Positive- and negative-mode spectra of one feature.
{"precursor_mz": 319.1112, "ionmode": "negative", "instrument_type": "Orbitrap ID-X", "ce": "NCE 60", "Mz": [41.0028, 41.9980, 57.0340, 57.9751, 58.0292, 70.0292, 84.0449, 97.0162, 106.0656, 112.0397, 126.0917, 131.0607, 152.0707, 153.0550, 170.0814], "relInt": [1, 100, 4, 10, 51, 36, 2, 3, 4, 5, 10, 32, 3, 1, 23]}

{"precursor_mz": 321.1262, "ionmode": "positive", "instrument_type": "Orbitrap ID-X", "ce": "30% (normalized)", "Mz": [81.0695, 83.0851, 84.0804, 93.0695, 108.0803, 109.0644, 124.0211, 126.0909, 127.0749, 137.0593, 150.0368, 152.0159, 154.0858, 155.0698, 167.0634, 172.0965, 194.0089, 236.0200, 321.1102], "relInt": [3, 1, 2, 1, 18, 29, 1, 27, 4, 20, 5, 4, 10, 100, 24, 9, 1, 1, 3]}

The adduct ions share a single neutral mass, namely 320.1185 from 319.1112 as [M-H]-, 320.1189 from 321.1262 as [M+H]+.
Question: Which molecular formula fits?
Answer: C16H20N2O3S
Question: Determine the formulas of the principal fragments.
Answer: from the [M+H]+ precursor, 167.0634 C8H11N2S+; 155.0698 C8H11O3+; 137.0593 C8H9O2+; 126.0909 C7H12NO+; 109.0644 C7H9O+
Question: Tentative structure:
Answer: Cc1cccc(NC(=S)NC(=O)CC2CC(C)(C)OC2=O)c1
